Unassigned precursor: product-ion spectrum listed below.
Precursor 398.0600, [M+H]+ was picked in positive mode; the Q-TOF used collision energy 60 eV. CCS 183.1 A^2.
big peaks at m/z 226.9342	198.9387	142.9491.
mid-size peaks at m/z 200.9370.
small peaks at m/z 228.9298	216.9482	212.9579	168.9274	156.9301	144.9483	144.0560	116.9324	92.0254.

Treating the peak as [M+H]+ leaves a neutral of 398.0600 - 1.0073 = 397.0527 Da.
Elemental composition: C17H20BrNO5, +0.6 ppm, RDBE 8.
Interpretation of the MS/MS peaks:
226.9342 C8H4BrO3+, loss of C9H17NO2
198.9387 C7H4BrO2+, loss of C10H17NO3
142.9491 C5H4Br+, loss of C12H17NO5
92.0254 C6H4O+, loss of C11H17BrNO4
Substructures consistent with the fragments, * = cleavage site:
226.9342 *C(=O)c1cc(Br)c2c(c1)OCO2
198.9387 *c1cc(Br)c2c(c1)OCO2
Everything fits 4-(7-bromo-1,3-dioxaindane-5-carbonyl)-2-[(cyclopropylmethoxy)methyl]morpholine, C17H20BrNO5, SMILES O=C(c1cc(Br)c2c(c1)OCO2)N1CCOC(COCC2CC2)C1.
